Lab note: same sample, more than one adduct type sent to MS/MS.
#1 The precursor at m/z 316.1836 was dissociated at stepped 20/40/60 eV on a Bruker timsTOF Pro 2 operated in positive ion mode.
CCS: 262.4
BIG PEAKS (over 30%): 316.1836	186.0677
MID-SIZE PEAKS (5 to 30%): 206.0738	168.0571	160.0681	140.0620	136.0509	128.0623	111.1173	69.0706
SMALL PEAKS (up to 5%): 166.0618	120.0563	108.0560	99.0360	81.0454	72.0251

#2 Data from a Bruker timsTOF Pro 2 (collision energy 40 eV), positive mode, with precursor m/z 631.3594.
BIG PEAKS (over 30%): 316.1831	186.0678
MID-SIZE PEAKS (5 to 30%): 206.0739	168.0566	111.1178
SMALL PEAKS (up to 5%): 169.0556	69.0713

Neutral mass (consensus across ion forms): 315.1763 from 316.1836 as [M+H]+; 315.1761 from 631.3594 as [2M+H]+
Question: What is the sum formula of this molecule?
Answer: C15H23F2N3O2
Question: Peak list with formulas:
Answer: from the [2M+H]+ precursor, 316.1831 C15H24F2N3O2+, 206.0739 C7H10F2N3O2+, 186.0678 C7H9FN3O2+, 168.0566 C7H7FN3O+, 111.1178 C8H15+
Question: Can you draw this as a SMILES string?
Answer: CCC1CCCCC1OCC(=O)Nc1c(C(F)F)n[nH]c1C
